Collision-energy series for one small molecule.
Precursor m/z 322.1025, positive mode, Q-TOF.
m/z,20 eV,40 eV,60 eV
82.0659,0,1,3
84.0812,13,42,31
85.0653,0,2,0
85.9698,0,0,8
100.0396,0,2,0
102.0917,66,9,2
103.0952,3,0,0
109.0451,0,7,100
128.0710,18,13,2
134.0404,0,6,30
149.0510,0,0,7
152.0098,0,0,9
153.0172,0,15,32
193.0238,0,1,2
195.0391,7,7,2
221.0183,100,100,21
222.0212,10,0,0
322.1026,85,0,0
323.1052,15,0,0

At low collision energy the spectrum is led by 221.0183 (C10H6FN2OS+); at high energy, 109.0451 (C7H6F+) takes over.
adduct	[M+H]+
formula	C15H16FN3O2S
smiles	O=C(Nc1ncc(-c2ccccc2F)s1)N1CCC(O)CC1
